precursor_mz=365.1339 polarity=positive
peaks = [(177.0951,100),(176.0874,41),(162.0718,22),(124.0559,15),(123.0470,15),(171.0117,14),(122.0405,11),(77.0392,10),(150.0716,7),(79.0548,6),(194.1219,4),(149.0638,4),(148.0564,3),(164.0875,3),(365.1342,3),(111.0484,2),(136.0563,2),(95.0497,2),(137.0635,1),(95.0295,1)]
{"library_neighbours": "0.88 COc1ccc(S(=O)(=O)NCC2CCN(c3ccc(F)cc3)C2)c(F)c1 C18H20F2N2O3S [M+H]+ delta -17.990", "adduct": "[M+H]+", "candidate_formulas": "C26H17FO (+0.8 ppm), C12H21ClN6O5 (+1.2 ppm), C18H21FN2O3S (+2.6 ppm), C17H24Cl2F2N2 (-5.0 ppm), C16H29O3PS2 (-8.1 ppm); 114 CHNOPSFCl formulas within 10 ppm", "formula": "C18H21FN2O3S", "fragments": "176.0874 C11H11FN+, 171.0117 C7H7O3S+, 162.0718 C10H9FN+, 150.0716 C9H9FN+, 148.0564 C9H7FN+, 124.0559 C7H7FN+, 122.0405 C7H5FN+, 79.0548 C6H7+", "smiles": "COc1ccccc1S(=O)(=O)NCC1CCN(c2ccc(F)cc2)C1", "instrument": "Bruker timsTOF Pro 2", "collision_energy": "40 eV", "ccs": "184.7"}
